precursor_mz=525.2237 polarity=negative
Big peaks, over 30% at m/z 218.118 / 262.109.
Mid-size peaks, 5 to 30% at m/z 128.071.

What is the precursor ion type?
[2M-H]-
Monoisotopic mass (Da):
263.1158
Which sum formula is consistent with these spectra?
C14H17NO4
For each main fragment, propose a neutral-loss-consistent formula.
262.109 C14H16NO4-; 218.118 C13H16NO2-; 128.071 C6H10NO2-
Does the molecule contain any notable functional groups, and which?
carboxylic acid; amide; benzene ring
Propose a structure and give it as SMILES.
O=C(O)c1cccc(CNC(=O)C2CCCOC2)c1
Instrument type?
Bruker timsTOF Pro 2
CE:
20/40/60 eV combined
CCS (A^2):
226.2
